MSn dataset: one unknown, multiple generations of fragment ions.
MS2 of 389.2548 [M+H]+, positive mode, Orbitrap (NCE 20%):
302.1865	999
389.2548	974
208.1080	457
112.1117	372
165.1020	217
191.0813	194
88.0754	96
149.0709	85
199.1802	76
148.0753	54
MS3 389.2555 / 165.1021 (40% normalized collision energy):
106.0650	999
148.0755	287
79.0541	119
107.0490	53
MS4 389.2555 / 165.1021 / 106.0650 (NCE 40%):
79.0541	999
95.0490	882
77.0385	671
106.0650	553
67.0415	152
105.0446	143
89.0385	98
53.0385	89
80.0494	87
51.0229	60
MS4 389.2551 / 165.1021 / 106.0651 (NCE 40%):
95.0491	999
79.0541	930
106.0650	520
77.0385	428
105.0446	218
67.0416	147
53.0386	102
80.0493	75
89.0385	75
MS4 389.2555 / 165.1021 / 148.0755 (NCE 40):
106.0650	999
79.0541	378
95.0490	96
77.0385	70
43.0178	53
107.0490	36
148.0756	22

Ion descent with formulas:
C21H33N4O3+, minus C12H20N2O2 gives C9H13N2O+, minus C2H5NO gives C7H8N+
C21H33N4O3+, minus C12H20N2O2 gives C9H13N2O+, minus C2H5NO gives C7H8N+
C21H33N4O3+, minus C12H20N2O2 gives C9H13N2O+, minus H3N gives C9H10NO+
Which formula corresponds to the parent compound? C21H32N4O3
Enter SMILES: CC(=O)Nc1cccc(CNC(=O)NCC2(N3CCOCC3)CCCCC2)c1
